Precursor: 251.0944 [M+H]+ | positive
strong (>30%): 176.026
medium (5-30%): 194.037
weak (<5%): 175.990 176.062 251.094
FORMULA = C13H15ClN2O
PRECURSOR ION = C13H16ClN2O+
NAME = 1-{[(5-chloroquinolin-8-yl)methyl]amino}propan-2-ol
SMILES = CC(O)CNCc1ccc(Cl)c2cccnc12
INSTRUMENT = Orbitrap ID-X
COLLISION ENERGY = NCE 30
